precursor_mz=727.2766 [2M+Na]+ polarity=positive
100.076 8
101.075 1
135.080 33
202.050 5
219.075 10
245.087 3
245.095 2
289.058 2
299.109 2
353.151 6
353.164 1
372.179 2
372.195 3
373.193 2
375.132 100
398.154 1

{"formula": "C20H20N2O4", "precursor_ion": "C40H40N4NaO8+", "fragments": "375.132 C20H20N2NaO4+, 219.075 C11H11N2O3+, 135.080 C9H11O+", "smiles": "COc1ccccc1C(C)NC(=O)c1cccc(N2C(=O)CCC2=O)c1", "name": "3-(2,5-dioxopyrrolidin-1-yl)-N-[1-(2-methoxyphenyl)ethyl]benzamide", "instrument": "Bruker timsTOF Pro 2", "collision_energy": "40 eV", "ccs": "259.8"}
